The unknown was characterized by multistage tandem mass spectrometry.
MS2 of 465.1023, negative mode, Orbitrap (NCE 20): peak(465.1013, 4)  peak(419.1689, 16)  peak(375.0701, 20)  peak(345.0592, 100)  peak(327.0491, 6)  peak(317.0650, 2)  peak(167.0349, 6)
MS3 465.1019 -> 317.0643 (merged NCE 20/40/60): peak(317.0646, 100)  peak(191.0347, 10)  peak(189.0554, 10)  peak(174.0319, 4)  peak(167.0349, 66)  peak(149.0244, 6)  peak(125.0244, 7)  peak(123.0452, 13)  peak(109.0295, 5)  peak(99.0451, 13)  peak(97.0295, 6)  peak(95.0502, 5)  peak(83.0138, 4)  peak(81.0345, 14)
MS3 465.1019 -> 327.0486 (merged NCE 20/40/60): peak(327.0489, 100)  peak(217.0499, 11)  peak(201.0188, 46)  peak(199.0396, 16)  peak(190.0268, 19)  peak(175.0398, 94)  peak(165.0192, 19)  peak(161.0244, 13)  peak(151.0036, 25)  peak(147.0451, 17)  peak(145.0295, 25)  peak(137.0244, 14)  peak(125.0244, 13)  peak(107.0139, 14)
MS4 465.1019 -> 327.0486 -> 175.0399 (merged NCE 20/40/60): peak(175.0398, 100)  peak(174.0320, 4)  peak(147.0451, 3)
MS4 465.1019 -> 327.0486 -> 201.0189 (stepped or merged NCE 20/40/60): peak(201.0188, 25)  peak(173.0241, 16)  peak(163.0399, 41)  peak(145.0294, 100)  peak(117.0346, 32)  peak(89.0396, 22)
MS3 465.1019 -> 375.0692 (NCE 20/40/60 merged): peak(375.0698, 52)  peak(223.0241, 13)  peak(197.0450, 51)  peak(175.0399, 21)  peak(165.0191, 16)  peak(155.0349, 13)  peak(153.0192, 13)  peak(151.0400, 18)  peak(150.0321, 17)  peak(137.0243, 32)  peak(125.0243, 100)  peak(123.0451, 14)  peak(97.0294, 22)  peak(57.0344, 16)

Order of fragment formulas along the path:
C21H21O12- -(C5H8O5)-> C16H13O7-
C21H21O12- -(C4H10O5)-> C17H11O7- -(C7H4O4)-> C10H7O3-
C21H21O12- -(C4H10O5)-> C17H11O7- -(C6H6O3)-> C11H5O4-
C21H21O12- -(C3H6O3)-> C18H15O9-
Question: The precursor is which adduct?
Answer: [M-H]-
Question: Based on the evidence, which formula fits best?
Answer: C21H22O12
Question: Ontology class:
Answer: Phenylpropanoids and polyketides > Flavonoids > Flavonoid glycosides
Question: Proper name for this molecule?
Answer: Ulmoside A
Question: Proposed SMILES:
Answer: O=C1c2c(cc(O)c(C3OC(CO)C(O)C(O)C3O)c2O)OC(c2ccc(O)c(O)c2)C1O
